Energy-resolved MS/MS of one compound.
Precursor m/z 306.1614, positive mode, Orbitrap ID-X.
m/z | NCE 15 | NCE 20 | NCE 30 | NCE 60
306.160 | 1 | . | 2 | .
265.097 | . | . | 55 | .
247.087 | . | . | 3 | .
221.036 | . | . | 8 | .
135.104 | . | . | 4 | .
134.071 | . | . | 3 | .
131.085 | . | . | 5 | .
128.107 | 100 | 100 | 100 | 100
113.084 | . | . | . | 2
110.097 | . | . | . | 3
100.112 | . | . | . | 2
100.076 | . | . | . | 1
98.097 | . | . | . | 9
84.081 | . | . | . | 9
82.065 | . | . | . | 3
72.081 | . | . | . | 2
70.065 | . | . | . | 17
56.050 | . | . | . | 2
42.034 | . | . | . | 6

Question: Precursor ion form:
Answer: [M+H]+
Question: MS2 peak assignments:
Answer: 128.107 C7H14NO+, 70.065 C4H8N+
Question: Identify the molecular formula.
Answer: C16H20FN3O2
Question: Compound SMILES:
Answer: Cc1cc(-c2noc(C(C)N3CCOC(C)C3)n2)ccc1F
